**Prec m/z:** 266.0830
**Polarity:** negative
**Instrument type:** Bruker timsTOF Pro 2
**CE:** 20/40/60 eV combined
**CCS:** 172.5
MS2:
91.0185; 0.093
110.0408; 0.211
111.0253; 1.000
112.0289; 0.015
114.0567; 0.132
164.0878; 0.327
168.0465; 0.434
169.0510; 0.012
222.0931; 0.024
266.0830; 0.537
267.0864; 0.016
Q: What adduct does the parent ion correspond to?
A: [M-H]-
Q: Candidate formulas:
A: C13H14FNO4 (-1.5 ppm), C10H14N5O2P (+6.6 ppm), C8H18ClN5OS (-6.7 ppm), C9H10FN7O2 (+8.5 ppm); 22 CHNOPSFCl formulas within 10 ppm
Q: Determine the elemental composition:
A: C13H14FNO4
Q: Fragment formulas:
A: 168.0465 C8H7FNO2-; 164.0878 C10H11FN-; 114.0567 C5H8NO2-; 111.0253 C6H4FO-; 91.0185 C6H3O-
Q: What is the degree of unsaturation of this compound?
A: 7
Q: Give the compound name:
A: 1-[2-(3-fluorophenoxy)acetyl]pyrrolidine-3-carboxylic acid
Q: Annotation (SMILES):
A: O=C(O)C1CCN(C(=O)COc2cccc(F)c2)C1
